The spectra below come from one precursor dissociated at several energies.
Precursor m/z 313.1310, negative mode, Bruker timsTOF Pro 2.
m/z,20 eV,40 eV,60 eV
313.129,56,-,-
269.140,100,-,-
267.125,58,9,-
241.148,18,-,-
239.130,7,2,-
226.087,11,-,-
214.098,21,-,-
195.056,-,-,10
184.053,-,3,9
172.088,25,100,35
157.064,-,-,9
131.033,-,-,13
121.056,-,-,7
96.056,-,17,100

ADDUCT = [M-H]-
FRAGMENTS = 269.140 C15H17N4O-; 267.125 C15H15N4O-; 214.098 C12H12N3O-; 172.088 C10H10N3-
FORMULA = C16H18N4O3
SMILES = Cc1nc(C)n(-c2ccc(C(=O)N(CC(=O)O)C3CC3)cc2)n1
